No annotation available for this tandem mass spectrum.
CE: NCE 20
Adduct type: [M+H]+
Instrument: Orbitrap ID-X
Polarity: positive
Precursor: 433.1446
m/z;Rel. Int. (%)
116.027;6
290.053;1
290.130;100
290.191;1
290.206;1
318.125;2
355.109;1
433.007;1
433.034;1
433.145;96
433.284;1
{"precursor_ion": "C19H22FN6O3S+", "formula": "C19H21FN6O3S", "rdbe": "12", "groups": "amide; imide; tertiary amine; urea; benzene ring; piperidine; aryl fluoride", "smiles": "Cc1nnc(NC(=O)CN2CCC3(CC2)NC(=O)N(Cc2ccc(F)cc2)C3=O)s1"}
